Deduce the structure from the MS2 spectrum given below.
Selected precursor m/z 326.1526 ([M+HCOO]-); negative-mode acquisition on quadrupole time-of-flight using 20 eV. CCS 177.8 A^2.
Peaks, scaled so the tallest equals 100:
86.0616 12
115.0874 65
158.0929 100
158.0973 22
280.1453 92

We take [M+HCOO]-, so the intact neutral weighs 326.1526 - 44.9982 = 281.1544 Da.
Even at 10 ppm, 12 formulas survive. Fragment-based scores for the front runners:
C7H20FN9S -0.9 ppm, 100%
C14H20FN3O2 +1.6 ppm, 100%
C9H21ClFN7 +4.6 ppm, 100%
C17H19N3O +5.6 ppm, 100%
C7H17F2N9O +7.1 ppm, 100%
Tied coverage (C14H20FN3O2 / C17H19N3O). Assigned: C14H20FN3O2 | +1.6 ppm | RDBE 6
Product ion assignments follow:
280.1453 C14H19FN3O2-, loss of formic acid from the adduct (CH2O2)
158.0929 C6H12N3O2-, loss of C9H9FO2
115.0874 C5H11N2O-, loss of C10H10FNO3
86.0616 C4H8NO-, loss of C11H13FN2O3
Substructure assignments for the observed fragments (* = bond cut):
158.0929 *NC(=O)NCC(C)(C)C(N)=O
115.0874 *NCC(C)(C)C(N)=O
86.0616 *C(C)(C)C(N)=O
Hit: 3-({[2-(3-fluorophenyl)ethyl]carbamoyl}amino)-2,2-dimethylpropanamide, C14H20FN3O2, CC(C)(CNC(=O)NCCc1cccc(F)c1)C(N)=O
